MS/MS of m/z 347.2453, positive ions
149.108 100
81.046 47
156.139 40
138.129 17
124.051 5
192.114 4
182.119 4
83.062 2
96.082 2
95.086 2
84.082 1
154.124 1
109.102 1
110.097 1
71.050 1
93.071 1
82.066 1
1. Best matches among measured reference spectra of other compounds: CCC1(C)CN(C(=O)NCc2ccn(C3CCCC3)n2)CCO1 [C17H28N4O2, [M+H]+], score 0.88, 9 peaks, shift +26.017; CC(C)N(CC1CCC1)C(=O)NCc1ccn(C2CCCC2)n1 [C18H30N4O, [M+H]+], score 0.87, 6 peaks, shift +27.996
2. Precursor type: [M+H]+
3. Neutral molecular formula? C19H30N4O2
4. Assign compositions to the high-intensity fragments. 156.139 C9H18NO+, 149.108 C9H13N2+, 138.129 C9H16N+, 124.051 C5H6N3O+, 81.046 C4H5N2+
5. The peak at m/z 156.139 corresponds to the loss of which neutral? C10H13N3O
6. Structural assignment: O=C(NCc1ccn(C2CCCC2)n1)N1CCC(C2CCCO2)CC1
7. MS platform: Bruker timsTOF Pro 2
8. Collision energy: 40 eV
9. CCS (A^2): 190.6
